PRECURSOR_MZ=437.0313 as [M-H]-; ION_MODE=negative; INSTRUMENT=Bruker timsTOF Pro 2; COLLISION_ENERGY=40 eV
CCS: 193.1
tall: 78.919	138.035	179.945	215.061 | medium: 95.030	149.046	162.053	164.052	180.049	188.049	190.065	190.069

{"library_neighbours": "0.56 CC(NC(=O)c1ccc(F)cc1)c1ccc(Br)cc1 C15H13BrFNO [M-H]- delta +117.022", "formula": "C19H17BrF2N2O3", "smiles": "O=C(NCc1cc(Br)ccc1F)C1CC(O)CN1C(=O)c1ccc(F)cc1", "name": "N-[(5-bromo-2-fluorophenyl)methyl]-1-(4-fluorobenzoyl)-4-hydroxypyrrolidine-2-carboxamide"}
